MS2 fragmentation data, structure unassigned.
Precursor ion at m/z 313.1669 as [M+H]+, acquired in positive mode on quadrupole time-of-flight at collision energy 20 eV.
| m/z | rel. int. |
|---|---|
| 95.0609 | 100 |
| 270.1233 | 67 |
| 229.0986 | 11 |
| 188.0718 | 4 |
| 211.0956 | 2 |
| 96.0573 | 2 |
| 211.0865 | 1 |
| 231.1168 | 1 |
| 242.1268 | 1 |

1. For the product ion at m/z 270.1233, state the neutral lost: C2H5N
2. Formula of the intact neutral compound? C17H20N4O2
3. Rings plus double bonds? 10
4. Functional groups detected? amide; lactam; benzene ring; pyrazole
5. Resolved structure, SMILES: CN1CC(C(=O)N(C)Cc2cnn(C)c2)c2ccccc2C1=O
